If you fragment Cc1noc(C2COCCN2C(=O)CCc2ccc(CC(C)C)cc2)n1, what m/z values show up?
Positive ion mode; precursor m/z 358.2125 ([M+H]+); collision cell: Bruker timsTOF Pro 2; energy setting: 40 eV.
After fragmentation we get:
86.0604[839] C4H8NO+
91.0547[181] C7H7+
105.0702[379] C8H9+
119.0858[172] C9H11+
133.0655[284] C9H9O+
147.1173[1000] C11H15+
161.1333[292] C12H17+
Ion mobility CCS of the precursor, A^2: 186.2
